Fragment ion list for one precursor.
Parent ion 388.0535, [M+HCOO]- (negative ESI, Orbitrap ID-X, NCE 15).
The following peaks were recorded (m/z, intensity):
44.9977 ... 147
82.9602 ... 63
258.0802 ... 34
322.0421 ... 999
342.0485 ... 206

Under [M+HCOO]-, neutral M equals 388.0535 - 44.9982 = 343.0553 Da.
Accurate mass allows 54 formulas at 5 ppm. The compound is C14H15ClFN3O2S (-1.3 ppm, 8 rings plus double bonds).
Consistent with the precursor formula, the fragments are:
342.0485 C14H14ClFN3O2S-, loss of formic acid from the adduct (CH2O2)
322.0421 C14H13ClN3O2S-, loss of CH3FO2
Substructures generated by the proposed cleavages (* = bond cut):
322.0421 *c1ccc(Cl)cc1S(=O)(=O)N1CCCC(c2ncc[nH]2)C1
The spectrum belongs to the C14H15ClFN3O2S compound O=S(=O)(c1cc(Cl)ccc1F)N1CCCC(c2ncc[nH]2)C1.
